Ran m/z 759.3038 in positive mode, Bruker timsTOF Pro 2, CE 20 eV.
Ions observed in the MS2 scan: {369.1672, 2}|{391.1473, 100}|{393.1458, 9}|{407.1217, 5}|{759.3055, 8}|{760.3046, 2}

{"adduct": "[2M+Na]+", "neutral_mass": "368.1570", "formula": "C18H25FN2O3S", "rdbe": "7"}
